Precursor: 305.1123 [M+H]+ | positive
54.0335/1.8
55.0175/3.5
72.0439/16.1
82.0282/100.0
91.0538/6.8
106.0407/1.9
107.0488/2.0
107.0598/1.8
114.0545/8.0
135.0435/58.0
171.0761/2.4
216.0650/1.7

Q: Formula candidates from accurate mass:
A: C9H17N6O4P (+0.4 ppm), C10H16F4N2O4 (+1.3 ppm), C13H18F2N2O2S (-2.2 ppm), C15H19ClF2O2 (+2.8 ppm), C15H16N2O5 (-3.0 ppm); 20 CHNOPSFCl formulas within 5 ppm
Q: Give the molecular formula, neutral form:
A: C15H16N2O5
Q: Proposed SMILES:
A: c1cc(C)cc(C(=O)OC)c1Oc1cc(=O)n(C)c(=O)n1C
Q: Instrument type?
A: Orbitrap ID-X
Q: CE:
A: NCE 60%
